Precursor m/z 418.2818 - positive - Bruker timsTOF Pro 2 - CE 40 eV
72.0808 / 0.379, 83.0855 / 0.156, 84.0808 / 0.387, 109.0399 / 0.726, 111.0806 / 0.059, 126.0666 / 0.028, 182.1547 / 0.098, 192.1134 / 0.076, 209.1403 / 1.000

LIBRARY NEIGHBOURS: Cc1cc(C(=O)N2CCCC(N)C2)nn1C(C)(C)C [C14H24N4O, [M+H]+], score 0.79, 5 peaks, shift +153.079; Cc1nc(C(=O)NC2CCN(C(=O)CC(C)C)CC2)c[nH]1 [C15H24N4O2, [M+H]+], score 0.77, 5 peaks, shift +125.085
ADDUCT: [M+H]+
NEUTRAL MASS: 417.2740
CANDIDATE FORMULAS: C22H35N5O3 (+1.3 ppm), C20H37F2N5S (+1.8 ppm), C20H32FN9 (-4.7 ppm), C22H35F4N3 (-5.2 ppm), C18H39N7S2 (+8.8 ppm); 30 CHNOPSFCl formulas within 10 ppm
FORMULA: C22H35N5O3
FRAGMENTS: 209.1403 C10H17N4O+, 192.1134 C10H14N3O+, 182.1547 C11H20NO+, 111.0806 C7H11O+, 109.0399 C5H5N2O+, 84.0808 C5H10N+, 83.0855 C6H11+, 72.0808 C4H10N+
GROUPS: amide; piperidine; pyrazole
SMILES: C1CN(C(=O)C(NC(=O)C2CCCCC2)C(C)C)CCC1NC(=O)c1cnn(C)c1
NAME: N-{1-[2-(cyclohexylformamido)-3-methylbutanoyl]piperidin-4-yl}-1-methyl-1H-pyrazole-4-carboxamide
